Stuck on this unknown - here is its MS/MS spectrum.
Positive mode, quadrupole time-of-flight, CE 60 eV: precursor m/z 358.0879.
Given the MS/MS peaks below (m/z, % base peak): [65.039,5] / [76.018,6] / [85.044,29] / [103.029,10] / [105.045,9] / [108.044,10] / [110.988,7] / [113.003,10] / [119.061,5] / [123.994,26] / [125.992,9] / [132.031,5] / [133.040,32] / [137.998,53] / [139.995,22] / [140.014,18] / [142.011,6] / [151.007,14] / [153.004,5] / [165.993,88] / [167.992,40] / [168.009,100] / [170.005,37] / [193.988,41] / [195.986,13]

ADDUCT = [M+H]+
FORMULA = C14H14ClF2N5O2
GROUPS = amide, methoxy, benzene ring, aryl chloride
SMILES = c1(OC)cc(-n2cnnn2)c(Cl)cc1C(=O)NC1CCCC1(F)F
